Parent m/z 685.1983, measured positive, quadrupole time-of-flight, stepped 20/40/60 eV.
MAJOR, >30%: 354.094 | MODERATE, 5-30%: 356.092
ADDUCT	[2M+Na]+
NEUTRAL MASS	331.1042
FORMULA	C18H18FNO2S
